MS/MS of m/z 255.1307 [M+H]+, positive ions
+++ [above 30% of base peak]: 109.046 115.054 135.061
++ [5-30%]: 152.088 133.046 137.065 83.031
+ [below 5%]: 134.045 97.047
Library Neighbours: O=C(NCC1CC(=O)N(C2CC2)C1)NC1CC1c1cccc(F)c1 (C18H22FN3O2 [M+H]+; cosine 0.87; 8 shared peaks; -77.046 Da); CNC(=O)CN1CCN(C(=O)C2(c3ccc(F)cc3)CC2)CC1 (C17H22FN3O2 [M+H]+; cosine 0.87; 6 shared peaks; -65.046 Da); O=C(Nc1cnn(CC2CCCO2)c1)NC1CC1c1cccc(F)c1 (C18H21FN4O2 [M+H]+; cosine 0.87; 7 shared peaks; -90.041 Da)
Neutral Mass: 254.1231
Formula: C13H16F2N2O
Smiles: O=C(NCCCF)NC1CC1c1cccc(F)c1
Instrument: Bruker timsTOF Pro 2
Collision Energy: 40 eV
Ccs: 231.6
